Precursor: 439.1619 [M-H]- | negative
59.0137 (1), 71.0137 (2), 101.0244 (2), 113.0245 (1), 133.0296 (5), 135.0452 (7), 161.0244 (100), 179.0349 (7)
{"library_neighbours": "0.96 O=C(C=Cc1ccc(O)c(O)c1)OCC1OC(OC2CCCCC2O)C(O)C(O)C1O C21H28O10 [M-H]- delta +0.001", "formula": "C21H28O10", "smiles": "C(O)C1OC(OC2CCCCC2O)C(OC(=O)C=Cc2ccc(O)c(O)c2)C(O)C1O", "name": "Grandidentoside", "instrument": "Orbitrap ID-X", "collision_energy": "45% (normalized)"}
